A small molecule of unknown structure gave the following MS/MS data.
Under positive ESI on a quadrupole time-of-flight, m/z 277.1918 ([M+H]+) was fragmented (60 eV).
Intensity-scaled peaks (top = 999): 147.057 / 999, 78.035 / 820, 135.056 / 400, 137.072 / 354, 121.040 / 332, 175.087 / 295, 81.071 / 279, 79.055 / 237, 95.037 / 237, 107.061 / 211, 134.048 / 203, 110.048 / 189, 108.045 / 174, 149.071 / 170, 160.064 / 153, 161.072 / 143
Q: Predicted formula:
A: C16H24N2O2
Q: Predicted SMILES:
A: COc1cccnc1N1CCC(O)C(C2CCCC2)C1
